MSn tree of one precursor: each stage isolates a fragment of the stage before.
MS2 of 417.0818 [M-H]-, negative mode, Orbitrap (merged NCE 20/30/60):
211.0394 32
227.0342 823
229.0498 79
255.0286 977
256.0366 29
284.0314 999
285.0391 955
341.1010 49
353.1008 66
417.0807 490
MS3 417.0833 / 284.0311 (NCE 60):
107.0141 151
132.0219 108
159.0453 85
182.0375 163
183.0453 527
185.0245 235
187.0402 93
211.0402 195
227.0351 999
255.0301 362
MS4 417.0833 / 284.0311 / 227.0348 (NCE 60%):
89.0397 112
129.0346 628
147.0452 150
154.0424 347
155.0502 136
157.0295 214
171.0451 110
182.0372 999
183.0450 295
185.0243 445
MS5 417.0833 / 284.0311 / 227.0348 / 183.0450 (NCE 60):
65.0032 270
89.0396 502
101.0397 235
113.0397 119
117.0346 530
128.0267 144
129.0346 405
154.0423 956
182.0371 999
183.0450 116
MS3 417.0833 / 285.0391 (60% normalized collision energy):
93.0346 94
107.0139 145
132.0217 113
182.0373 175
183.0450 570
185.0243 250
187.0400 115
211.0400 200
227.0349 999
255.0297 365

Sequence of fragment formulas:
C20H17O10-, minus C5H9O4 gives C15H8O6-
C20H17O10-, minus C5H8O4 gives C15H9O6-
1. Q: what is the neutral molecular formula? C20H18O10
2. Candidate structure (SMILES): O=c1c(OC2OC(CO)C(O)C2O)c(-c2ccc(O)cc2)oc2cc(O)cc(O)c12
3. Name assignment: Juglanin
